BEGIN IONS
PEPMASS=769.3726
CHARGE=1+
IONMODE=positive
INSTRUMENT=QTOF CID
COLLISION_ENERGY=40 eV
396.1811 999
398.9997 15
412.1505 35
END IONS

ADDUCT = [2M+Na]+
FORMULA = C19H24FN5O2
FRAGMENTS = 396.1811 C19H24FN5NaO2+
